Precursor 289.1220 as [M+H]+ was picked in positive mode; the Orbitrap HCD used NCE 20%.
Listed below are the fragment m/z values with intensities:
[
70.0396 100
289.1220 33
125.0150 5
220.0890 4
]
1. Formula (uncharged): C15H17ClN4
2. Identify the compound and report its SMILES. C(#N)C(CCCC)(Cn1cncn1)c1ccc(Cl)cc1
3. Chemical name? Myclobutanil
